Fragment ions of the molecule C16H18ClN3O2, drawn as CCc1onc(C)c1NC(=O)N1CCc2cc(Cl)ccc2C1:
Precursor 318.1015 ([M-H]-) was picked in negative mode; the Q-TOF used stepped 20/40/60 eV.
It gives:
84.046[307] [C4H6NO-] 96.033[87] 111.033[129] 112.040[999] 124.027[58] 125.071[357] [C6H9N2O-] 152.059[524] 164.027[211] [C9H7ClN-] 166.042[212] [C9H9ClN-] 192.023[225] [C10H7ClNO-] 219.035[907] 248.041[102] 262.076[124] [C13H13ClN3O-] 275.096[166] 277.075[355] [C14H14ClN2O2-] 318.102[431] [C16H17ClN3O2-]
Collision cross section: 178.9
